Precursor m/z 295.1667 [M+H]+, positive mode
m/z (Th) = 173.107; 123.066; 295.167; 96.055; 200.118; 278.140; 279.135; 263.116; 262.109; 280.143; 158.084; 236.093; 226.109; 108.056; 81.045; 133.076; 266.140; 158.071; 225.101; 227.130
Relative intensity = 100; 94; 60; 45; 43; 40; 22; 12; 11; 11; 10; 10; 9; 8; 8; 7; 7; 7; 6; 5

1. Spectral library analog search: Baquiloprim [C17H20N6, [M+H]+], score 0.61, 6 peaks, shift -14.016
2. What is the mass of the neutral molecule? 294.1593
3. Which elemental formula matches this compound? C16H18N6
4. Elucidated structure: c12cc(C(C)C)ccc1ncnc2NCc1nccc(N)n1
5. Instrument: Orbitrap ID-X
6. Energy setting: NCE 45%
